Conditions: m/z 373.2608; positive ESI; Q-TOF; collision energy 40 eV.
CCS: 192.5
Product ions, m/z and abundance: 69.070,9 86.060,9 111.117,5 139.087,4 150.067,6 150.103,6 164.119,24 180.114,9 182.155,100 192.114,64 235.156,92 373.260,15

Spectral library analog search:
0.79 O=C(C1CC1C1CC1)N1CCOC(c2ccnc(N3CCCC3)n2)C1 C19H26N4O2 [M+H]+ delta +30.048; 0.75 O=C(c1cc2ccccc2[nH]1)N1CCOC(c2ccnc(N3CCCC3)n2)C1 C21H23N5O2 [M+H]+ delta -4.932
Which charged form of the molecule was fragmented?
[M+H]+
Monoisotopic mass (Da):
372.2525
Top-ranked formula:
C21H32N4O2
Fragment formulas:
235.156 C12H19N4O+, 192.114 C10H14N3O+, 182.155 C11H20NO+, 180.114 C9H14N3O+, 164.119 C9H14N3+, 150.067 C7H8N3O+, 86.060 C4H8NO+, 69.070 C5H9+
Tentative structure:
O=C(CC1CCCCCC1)N1CCOC(c2ccnc(N3CCCC3)n2)C1
Identify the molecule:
2-cycloheptyl-1-{2-[2-(pyrrolidin-1-yl)pyrimidin-4-yl]morpholin-4-yl}ethan-1-one
